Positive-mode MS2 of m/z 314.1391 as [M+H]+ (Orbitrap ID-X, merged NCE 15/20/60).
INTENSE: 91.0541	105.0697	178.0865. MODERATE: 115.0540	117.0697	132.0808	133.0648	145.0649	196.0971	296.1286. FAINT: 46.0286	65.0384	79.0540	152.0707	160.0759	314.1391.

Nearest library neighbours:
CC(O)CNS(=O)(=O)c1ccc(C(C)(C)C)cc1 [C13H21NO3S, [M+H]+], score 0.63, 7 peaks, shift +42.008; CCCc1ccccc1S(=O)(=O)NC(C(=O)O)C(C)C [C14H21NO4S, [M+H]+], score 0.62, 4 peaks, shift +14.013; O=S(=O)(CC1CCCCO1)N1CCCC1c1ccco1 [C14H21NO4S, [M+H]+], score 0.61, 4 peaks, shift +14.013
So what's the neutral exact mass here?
313.1314
Deduce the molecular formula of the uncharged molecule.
C18H19NO4
For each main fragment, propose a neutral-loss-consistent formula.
296.1286 C18H18NO3+, 196.0971 C10H14NO3+, 178.0865 C10H12NO2+, 145.0649 C10H9O+, 133.0648 C9H9O+, 117.0697 C9H9+, 105.0697 C8H9+, 91.0541 C7H7+
Diagnostic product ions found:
91.0541 = benzyl/tropylium
Double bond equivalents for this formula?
10
Structure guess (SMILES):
ON(CC(Cc1ccccc1)C(=O)O)C(=O)Cc1ccccc1
Identify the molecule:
CPA inhibitor
